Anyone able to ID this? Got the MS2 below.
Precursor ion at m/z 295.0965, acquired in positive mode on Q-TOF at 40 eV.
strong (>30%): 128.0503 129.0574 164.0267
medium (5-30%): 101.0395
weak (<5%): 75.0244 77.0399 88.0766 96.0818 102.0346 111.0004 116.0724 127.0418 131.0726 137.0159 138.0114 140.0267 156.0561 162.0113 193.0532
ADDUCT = [M+H]+
FORMULA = C13H15ClN4O2
SMILES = CC(C(=O)O)N(C)Cc1cn(-c2ccc(Cl)cc2)nn1
